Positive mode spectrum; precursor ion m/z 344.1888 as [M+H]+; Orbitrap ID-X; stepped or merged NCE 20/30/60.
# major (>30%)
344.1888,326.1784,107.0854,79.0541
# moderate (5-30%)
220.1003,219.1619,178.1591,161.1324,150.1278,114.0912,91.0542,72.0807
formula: C17H29NO4S
groups: amide, morpholine
smiles: CC(C)S(=O)(=O)CC(=O)N1CC(C)(C)OC2(CC3CCC2C3)C1
